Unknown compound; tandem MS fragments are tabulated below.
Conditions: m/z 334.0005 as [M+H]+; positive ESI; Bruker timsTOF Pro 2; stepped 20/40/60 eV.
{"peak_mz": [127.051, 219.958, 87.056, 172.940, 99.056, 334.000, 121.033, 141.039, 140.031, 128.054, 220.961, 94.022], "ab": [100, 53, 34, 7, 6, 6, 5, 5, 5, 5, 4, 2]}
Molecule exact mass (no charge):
332.9924
Q: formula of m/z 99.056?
C4H7N2O+
Anyone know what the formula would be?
C11H10BrF2N3O2
Ring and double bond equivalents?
7
Present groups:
amide, aniline nitrogen, urea, benzene ring, aryl fluoride, aryl bromide
Report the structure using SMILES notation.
O=C(CNc1cc(Br)c(F)cc1F)N1CCNC1=O
